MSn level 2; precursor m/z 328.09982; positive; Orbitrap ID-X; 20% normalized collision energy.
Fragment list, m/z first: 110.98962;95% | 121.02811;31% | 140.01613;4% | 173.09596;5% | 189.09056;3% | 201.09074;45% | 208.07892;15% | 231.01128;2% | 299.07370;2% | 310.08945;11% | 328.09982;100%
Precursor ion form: [M+H]+. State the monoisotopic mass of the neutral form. 327.0929. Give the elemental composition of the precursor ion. C18H18NO3S+. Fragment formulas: 310.08945 C18H16NO2S+, 208.07892 C11H14NOS+, 201.09074 C13H13O2+, 121.02811 C7H5O2+, 110.98962 C5H3OS+. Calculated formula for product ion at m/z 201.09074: C13H13O2+. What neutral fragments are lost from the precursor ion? H2O (water) to 310.08945. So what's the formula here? C18H17NO3S. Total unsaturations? 11. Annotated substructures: amide; ketone; benzene ring; piperidine; thiophene. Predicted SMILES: c1(C(=O)N2CCC3(CC2)CC(=O)c2ccccc2O3)cccs1.
